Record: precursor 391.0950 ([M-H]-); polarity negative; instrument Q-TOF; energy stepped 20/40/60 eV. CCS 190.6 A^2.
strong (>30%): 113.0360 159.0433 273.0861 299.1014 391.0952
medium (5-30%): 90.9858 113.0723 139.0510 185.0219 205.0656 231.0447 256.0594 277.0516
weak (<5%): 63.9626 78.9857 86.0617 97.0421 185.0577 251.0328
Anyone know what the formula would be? C16H19F3N2O4S
Elucidated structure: CC(NC(=O)Cc1ccc(C(F)(F)F)cc1)C(=O)N1CCS(=O)(=O)CC1
What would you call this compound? N-[1-(1,1-dioxo-1lambda6-thiomorpholin-4-yl)-1-oxopropan-2-yl]-2-[4-(trifluoromethyl)phenyl]acetamide
